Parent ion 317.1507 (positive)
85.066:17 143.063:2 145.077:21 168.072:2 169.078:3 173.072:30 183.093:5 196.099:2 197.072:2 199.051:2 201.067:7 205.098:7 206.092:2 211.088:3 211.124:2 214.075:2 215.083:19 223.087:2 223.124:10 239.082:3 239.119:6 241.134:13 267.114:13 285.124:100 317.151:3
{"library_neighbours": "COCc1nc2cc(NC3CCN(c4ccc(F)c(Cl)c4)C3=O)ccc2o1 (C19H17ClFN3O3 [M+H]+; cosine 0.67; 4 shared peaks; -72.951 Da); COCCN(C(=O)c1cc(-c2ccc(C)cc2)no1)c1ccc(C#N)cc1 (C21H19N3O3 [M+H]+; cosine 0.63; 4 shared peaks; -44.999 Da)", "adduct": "[M+H]+", "candidate_formulas": "C17H20N2O4 (+3.5 ppm), C15H17FN6O (-4.3 ppm), C12H26FO6P (-5.3 ppm), C7H22Cl2N10 (+8.9 ppm), C16H23F2O2P (+9.6 ppm); 46 CHNOPSFCl formulas within 10 ppm", "formula": "C17H20N2O4", "smiles": "COC(=O)c1c(NC(=O)C2CCCCO2)c2ccccc2n1C", "instrument": "Bruker timsTOF Pro 2", "collision_energy": "20/40/60 eV combined"}
